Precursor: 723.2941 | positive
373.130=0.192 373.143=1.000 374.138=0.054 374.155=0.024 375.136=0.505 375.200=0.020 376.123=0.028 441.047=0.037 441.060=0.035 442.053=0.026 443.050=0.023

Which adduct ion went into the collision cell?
[2M+Na]+
Monoisotopic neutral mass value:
350.1510
Which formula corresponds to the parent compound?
C17H23ClN4O2
Instrument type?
Bruker timsTOF Pro 2
Energy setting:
20/40/60 eV combined
CCS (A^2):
263.4
